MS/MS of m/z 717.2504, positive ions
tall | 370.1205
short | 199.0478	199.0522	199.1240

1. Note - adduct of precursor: [2M+Na]+
2. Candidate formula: C17H21N3O3S
3. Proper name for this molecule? 3-cyclopropyl-4-{3-methylimidazo[1,5-a]pyridine-1-carbonyl}-1lambda6,4-thiazepane-1,1-dione
4. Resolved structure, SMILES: Cc1nc(C(=O)N2CCCS(=O)(=O)CC2C2CC2)c2ccccn12
5. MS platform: Bruker timsTOF Pro 2
6. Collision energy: 60 eV
7. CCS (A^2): 255.5
